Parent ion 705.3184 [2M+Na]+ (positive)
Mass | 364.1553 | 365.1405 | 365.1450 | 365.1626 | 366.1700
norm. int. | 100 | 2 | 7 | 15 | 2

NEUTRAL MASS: 341.1652
FORMULA: C18H20FN5O
INSTRUMENT: Bruker timsTOF Pro 2
COLLISION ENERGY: 20/40/60 eV combined
CCS: 267.7
